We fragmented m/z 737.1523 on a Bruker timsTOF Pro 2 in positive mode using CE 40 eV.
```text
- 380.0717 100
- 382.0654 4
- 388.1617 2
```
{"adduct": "[2M+Na]+", "formula": "C14H19N3O4S2", "precursor_ion": "C28H38N6NaO8S4+"}
